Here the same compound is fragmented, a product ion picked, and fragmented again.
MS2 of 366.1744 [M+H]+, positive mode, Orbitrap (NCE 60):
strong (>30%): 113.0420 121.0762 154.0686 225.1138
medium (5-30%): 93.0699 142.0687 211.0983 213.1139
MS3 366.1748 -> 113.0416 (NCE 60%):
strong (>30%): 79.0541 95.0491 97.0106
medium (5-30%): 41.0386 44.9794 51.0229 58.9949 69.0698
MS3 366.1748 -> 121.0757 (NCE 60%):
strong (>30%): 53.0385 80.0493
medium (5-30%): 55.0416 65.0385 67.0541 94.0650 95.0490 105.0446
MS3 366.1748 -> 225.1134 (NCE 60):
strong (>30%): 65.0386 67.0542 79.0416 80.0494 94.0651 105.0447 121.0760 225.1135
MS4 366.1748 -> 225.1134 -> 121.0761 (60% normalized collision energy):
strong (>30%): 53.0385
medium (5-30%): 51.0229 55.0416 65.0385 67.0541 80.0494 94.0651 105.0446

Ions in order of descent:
C20H24N5S+ -(C13H15N3S)-> C7H9N2+
C20H24N5S+ -(C7H11NS)-> C13H13N4+ -(C6H4N2)-> C7H9N2+
{"formula": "C20H23N5S", "smiles": "CC(C)(C)c1csc(CNc2nc(-c3cccnc3)nc3c2CCC3)n1"}
